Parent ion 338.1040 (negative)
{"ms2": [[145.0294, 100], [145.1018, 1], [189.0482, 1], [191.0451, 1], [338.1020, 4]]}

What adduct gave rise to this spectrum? [M-H]-
So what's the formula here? C19H17NO5
Sum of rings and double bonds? 12
Tentative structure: COc1ccc(CNC(=O)c2cc(=O)c3ccccc3o2)cc1OC
MS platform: Bruker timsTOF Pro 2
Energy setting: 20 eV
CCS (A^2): 187.3
